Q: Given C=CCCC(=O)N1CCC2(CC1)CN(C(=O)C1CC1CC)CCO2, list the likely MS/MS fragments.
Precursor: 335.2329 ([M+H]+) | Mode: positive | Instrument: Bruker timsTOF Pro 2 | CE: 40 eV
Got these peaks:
s, >30%: [140.1077 [C8H14NO+]	97.0655 [C6H9O+]	96.0814 [C6H10N+]]
m, 5-30%: [253.1919 [C14H25N2O2+]	239.1763 [C13H23N2O2+]	224.1654 [C13H22NO2+]	178.1242 [C11H16NO+]	157.1343 [C8H17N2O+]	141.0919 [C8H13O2+]	128.1077 [C7H14NO+]	110.0971 [C7H12N+]	99.0445 [C5H7O2+]]
w, <5%: [122.0610 [C7H8NO+]	98.0970 [C6H12N+]	94.0660 [C6H8N+]	84.0820 [C5H10N+]]
Ion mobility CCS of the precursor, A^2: 184.3
